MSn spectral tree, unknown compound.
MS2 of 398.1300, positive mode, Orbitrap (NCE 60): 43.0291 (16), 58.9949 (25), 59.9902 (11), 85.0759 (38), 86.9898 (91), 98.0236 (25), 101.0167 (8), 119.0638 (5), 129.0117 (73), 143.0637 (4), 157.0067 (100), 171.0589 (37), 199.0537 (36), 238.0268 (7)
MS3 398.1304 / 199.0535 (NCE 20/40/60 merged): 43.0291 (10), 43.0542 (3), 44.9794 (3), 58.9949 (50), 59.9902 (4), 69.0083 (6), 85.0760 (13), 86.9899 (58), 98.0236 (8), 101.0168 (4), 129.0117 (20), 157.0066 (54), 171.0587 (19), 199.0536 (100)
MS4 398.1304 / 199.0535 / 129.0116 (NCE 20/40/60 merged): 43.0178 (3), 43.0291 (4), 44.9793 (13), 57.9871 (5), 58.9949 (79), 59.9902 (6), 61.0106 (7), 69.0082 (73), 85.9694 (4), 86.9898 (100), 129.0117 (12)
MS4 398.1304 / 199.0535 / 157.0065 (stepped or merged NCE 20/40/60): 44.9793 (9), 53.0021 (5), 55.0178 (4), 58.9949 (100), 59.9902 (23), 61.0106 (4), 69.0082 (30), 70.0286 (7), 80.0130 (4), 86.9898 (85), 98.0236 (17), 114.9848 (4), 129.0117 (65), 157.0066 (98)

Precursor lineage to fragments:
C18H25ClN3O3S+, minus C10H14ClNO gives C8H11N2O2S+, minus C3H6 gives C5H5N2O2S+
{"adduct": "[M+H]+", "formula": "C18H24ClN3O3S", "smiles": "Clc1ccc(OC)c(NC(=O)CC2SC(=NC(C)C)N(C(C)C)C2=O)c1"}
